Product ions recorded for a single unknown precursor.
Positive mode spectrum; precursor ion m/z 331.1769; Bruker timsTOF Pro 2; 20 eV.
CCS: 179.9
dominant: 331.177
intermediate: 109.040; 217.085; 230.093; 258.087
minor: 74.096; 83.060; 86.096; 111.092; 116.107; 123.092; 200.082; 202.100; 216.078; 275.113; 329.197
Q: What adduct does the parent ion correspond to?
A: [M+H]+
Q: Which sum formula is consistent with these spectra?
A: C17H22N4O3
Q: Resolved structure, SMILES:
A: CC(C)CNC(=O)COc1ccc(NC(=O)c2cnn(C)c2)cc1
